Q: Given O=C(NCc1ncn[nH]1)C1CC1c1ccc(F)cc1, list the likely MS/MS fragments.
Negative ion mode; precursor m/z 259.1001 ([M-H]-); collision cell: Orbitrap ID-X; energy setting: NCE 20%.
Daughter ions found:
mz	RA	label
68.025	5	C2H2N3-
97.052	2	C3H5N4-
98.036	18
178.067	24	C10H9FNO-
259.099	100	C13H12FN4O-
